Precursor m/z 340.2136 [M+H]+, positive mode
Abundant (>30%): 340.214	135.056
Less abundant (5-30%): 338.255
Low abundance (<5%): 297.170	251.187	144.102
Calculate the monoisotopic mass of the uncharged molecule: 339.2059. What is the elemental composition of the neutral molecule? C19H25N5O. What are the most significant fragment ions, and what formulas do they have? 297.170 C17H21N4O+; 135.056 C7H7N2O+. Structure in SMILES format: CNc1ccc(C(=O)N(C)CC2CCN(C)C2c2cccnc2)cn1. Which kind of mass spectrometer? Bruker timsTOF Pro 2. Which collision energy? 20 eV. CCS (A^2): 184.8.
